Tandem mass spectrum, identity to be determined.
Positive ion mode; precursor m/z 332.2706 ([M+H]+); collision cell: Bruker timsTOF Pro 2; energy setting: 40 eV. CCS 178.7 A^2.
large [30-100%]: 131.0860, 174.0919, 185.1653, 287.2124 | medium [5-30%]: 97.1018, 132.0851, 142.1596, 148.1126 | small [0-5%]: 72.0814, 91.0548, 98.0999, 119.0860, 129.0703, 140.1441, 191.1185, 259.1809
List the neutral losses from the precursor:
C2H7N (dimethylamine or ethylamine) to 287.2124
Elemental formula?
C20H33N3O
What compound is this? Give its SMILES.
CN(C)CCC(NC(=O)N1CCc2ccccc2CC1)C(C)(C)C
